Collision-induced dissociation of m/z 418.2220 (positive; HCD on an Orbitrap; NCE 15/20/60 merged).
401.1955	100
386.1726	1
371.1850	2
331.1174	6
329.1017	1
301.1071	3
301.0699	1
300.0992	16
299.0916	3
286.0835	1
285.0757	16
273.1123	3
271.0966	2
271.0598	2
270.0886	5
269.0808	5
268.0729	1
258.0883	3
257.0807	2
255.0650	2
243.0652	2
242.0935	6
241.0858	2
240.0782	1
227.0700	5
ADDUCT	[M+NH4]+
CANDIDATE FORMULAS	C13H26F2N6O6 (0.0 ppm), C17H21FN10O (-0.5 ppm), C23H28O6 (-1.0 ppm), C17H29N4O5P (+1.5 ppm), C12H21F5N10 (+2.7 ppm); 48 CHNOPSFCl formulas within 5 ppm
FORMULA	C23H28O6
PRECURSOR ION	C23H32NO6+
FRAGMENTS	401.1955 C23H29O6+; 300.0992 C17H16O5+; 285.0757 C16H13O5+
CLASS	Tannins / Hydrolyzable tannins
NP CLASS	Shikimates and Phenylpropanoids > Lignans > Dibenzocyclooctadienes lignans
SMILES	COc1cc2c(c(OC)c1OC)-c1c(cc3c(c1OC)OCO3)CC(C)C(C)C2
NAME	Schisandrin B
MAIN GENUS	Schisandra
